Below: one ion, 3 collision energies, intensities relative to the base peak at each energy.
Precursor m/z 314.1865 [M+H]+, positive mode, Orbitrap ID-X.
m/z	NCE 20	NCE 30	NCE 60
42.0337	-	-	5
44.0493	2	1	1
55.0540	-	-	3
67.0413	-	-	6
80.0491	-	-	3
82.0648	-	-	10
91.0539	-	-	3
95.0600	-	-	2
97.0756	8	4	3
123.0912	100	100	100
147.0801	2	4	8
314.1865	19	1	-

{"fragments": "123.0912 C7H11N2+; 82.0648 C5H8N+", "formula": "C18H23N3O2", "smiles": "CC(NC(=O)C1CCc2ccc(OC)cc21)c1cn(C)nc1C"}
